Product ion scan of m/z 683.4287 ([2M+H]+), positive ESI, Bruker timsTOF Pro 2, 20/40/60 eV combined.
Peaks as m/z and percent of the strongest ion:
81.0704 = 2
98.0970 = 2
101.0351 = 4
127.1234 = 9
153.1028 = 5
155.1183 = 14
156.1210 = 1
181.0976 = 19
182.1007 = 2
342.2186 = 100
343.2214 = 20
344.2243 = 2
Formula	C20H27N3O2
Smiles	CC1(CNC(=O)N2CC(=O)NC3CCCCC32)Cc2ccccc2C1
